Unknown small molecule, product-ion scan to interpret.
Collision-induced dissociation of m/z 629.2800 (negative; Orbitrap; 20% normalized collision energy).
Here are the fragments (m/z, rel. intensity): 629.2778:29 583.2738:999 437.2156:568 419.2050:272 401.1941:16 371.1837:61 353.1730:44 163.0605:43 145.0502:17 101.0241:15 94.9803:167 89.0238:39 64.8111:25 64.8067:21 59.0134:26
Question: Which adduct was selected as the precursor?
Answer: [M+HCOO]-
Question: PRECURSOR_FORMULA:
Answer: C30H45O14-
Question: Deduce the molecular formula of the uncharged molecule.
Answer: C29H44O12
Question: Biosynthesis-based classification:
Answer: Terpenoids / Steroids
Question: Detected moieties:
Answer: lactone, alcohol, glycoside, steroid-type tetracycle
Question: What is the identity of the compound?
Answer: ouabain
Question: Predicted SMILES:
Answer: CC1OC(OC2CC(O)C3(CO)C4C(O)CC5(C)C(C6=CC(=O)OC6)CCC5(O)C4CCC3(O)C2)C(O)C(O)C1O
Question: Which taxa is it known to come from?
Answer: Strophanthus kombe, Strophanthus gratus, Acokanthera schimperi, Acokanthera oppositifolia
